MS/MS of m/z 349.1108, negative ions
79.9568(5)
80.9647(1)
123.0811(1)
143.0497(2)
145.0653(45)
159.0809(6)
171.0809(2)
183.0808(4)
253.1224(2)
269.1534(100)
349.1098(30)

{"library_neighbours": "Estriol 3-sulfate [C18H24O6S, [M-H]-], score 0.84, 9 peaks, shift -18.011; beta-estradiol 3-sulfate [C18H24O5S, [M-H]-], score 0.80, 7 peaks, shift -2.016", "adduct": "[M-H]-", "formula": "C18H22O5S", "np_class": "Terpenoids; Steroids; Estrane steroids", "smiles": "CC12CCC3c4ccc(OS(=O)(=O)O)cc4CCC3C1CCC2=O", "name": "Estrone sulfate", "main_genus": "Homo", "instrument": "Orbitrap ID-X, MSn scans merged into one pseudo-MS2", "collision_energy": "merged NCE 20/40/45/60"}
